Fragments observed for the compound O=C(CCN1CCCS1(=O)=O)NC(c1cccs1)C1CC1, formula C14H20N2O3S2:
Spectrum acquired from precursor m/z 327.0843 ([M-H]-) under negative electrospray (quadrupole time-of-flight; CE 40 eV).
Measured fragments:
m/z 63.962[3] (O2S-); 64.971[8] (HO2S-); 82.996[19] (C4H3S-); 90.987[2] (C2H3O2S-); 91.981[48] (CH2NO2S-); 120.013[100] (C3H6NO2S-).
Collision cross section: 171.7
